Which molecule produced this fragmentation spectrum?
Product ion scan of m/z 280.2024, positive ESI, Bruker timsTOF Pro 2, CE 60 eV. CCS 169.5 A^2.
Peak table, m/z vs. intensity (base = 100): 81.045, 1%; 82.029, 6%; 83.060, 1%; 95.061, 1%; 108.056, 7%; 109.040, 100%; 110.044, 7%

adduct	[M+H]+
formula	C15H25N3O2
smiles	Cc1c(C(=O)NC2COCC2(C)C)cnn1C(C)(C)C
